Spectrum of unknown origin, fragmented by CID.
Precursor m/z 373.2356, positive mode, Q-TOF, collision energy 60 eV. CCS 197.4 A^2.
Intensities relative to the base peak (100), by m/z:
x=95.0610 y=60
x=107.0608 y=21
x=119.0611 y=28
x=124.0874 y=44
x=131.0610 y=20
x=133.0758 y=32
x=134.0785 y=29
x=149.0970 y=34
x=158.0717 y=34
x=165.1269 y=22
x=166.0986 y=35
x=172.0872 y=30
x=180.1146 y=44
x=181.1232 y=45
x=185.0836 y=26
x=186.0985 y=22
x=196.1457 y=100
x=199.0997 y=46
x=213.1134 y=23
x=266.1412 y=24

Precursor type [M+H]+; M(neutral) = 373.2356 - 1.0073 = 372.2283 Da.
Against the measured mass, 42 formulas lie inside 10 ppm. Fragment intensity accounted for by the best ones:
C16H29FN6O3 -0.5 ppm, 78%
C19H28N6O2 +2.6 ppm, 93%
C16H32N6O2S -6.5 ppm, 75%
Best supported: C19H28N6O2, mass error +2.6 ppm, RDBE 9.
How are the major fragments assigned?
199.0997 C11H11N4+, loss of C8H18N2O2
196.1457 C10H18N3O+, loss of C9H11N3O
180.1146 C9H14N3O+, loss of C10H15N3O
124.0874 C6H10N3+, loss of C13H19N3O2
95.0610 C5H7N2+, loss of C14H22N4O2
Substructures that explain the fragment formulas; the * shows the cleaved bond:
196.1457 *Nc1cc(COC)nc(C(C)(C)C)n1
180.1146 *C1CCC(=O)NC1c1cnn(C)c1
95.0610 *C(*)c1cnn(C)c1
With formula C19H28N6O2, the structure that explains the spectrum is COCc1cc(NC2CCC(=O)NC2c2cnn(C)c2)nc(C(C)(C)C)n1.
